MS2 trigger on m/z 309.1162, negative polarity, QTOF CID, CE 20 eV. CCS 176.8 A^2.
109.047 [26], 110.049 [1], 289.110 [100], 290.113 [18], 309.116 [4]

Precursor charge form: [M-H]-
Best-fit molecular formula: C17H15FN4O
Name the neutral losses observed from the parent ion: FH (hydrogen fluoride) to 289.110
Give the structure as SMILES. Cn1cnnc1-c1cccc(NC(=O)Cc2ccccc2F)c1
Record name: 2-(2-fluorophenyl)-N-[3-(4-methyl-4H-1,2,4-triazol-3-yl)phenyl]acetamide
